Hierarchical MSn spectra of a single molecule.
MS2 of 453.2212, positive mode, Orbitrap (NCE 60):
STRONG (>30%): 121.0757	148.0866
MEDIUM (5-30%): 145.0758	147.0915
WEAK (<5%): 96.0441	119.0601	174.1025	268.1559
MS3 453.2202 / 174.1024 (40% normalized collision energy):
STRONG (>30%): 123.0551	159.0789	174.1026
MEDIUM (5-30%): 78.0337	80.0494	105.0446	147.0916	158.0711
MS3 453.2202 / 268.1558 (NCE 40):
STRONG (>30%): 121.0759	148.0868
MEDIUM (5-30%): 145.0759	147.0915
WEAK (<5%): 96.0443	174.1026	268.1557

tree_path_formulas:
C24H27F2N6O+, minus C14H15F2N3O gives C10H12N3+
C24H27F2N6O+, minus C9H9F2NO gives C15H18N5+
Ionized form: [M+H]+. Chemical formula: C24H26F2N6O. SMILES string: CC(NC(=O)CCc1ccc(F)c(F)c1)c1cncc(N2CCN(c3ccccn3)CC2)n1.
